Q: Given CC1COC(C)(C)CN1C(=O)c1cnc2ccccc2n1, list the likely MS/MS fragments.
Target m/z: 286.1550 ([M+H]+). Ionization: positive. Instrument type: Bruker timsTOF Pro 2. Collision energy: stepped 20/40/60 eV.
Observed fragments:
Ion m/z	Intensity
129.045	999
286.155	572
112.112	542
102.034	456
131.060	360
214.098	284
173.108	150
268.145	131
CCS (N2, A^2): 165.6
